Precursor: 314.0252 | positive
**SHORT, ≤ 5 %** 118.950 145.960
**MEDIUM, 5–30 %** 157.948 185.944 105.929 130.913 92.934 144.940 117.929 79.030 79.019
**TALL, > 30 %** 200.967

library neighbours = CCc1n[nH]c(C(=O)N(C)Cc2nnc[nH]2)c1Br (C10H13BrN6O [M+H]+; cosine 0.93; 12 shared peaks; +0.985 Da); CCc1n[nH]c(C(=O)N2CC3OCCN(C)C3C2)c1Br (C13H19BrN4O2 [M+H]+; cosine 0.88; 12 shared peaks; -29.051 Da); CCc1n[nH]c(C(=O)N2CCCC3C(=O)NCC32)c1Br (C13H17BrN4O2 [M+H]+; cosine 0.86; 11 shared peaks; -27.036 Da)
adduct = [M+H]+
formula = C10H12BrN5O2
fragments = 200.967 C6H6BrN2O+; 157.948 C4H3BrN2+; 144.940 C3H2BrN2+
smiles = CCc1n[nH]c(C(=O)N(C)Cc2ncon2)c1Br
instrument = Bruker timsTOF Pro 2
collision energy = 60 eV
ccs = 156.7
